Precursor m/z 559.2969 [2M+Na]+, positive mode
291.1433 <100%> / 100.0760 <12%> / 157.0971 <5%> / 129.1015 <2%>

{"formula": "C12H20N4O3", "groups": "amide; tertiary amine; morpholine", "smiles": "CCCc1nc(CN2CCOC(C)C2C(N)=O)no1", "instrument": "Bruker timsTOF Pro 2", "collision_energy": "20/40/60 eV combined", "ccs": "222.1"}
